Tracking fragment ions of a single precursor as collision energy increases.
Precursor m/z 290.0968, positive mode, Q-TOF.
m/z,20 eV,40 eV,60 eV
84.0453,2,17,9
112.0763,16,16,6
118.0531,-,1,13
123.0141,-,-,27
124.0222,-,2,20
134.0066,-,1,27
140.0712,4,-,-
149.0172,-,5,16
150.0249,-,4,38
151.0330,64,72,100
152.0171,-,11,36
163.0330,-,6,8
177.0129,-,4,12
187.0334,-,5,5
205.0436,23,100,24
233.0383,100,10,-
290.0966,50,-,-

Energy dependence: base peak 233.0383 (C11H9N2O2S+) at low CE -> 151.0330 (C7H7N2S+) at high CE.
Question: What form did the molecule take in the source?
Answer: [M+H]+
Question: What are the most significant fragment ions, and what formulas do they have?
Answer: 233.0383 C11H9N2O2S+, 205.0436 C10H9N2OS+, 177.0129 C8H5N2OS+, 151.0330 C7H7N2S+, 150.0249 C7H6N2S+, 149.0172 C7H5N2S+, 134.0066 C7H4NS+, 118.0531 C7H6N2+
Question: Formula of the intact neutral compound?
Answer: C14H15N3O2S
Question: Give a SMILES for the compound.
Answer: CCN1CC(C(=O)Nc2ccc3scnc3c2)CC1=O
